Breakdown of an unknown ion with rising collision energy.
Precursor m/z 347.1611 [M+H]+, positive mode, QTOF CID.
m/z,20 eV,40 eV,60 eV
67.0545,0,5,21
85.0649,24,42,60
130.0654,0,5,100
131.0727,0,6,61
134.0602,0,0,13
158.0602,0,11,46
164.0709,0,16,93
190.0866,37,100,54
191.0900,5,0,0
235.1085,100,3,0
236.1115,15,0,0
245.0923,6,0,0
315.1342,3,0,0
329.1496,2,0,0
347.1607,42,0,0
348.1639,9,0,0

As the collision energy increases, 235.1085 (C12H15N2O3+) gives way to 130.0654 (C9H8N+) as the dominant ion.
formula: C18H22N2O5
smiles: COC(=O)c1ccc2c(c1)CCC(NC(=O)C1CCCCO1)C(=O)N2
